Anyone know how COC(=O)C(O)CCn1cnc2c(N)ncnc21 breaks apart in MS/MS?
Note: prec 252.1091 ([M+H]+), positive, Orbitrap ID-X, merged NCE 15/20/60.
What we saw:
57.0334 (12), 61.0283 (2), 71.0490 (2), 85.0282 (6), 117.0544 (18), 136.0617 (15), 150.0773 (2), 252.1095 (100)
